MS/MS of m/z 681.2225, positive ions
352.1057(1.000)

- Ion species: [2M+Na]+
- Give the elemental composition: C20H15N3O2
- Assign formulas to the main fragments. 352.1057 C20H15N3NaO2+
- Which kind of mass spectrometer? Bruker timsTOF Pro 2
- Energy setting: 20 eV
- Collision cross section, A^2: 259.2
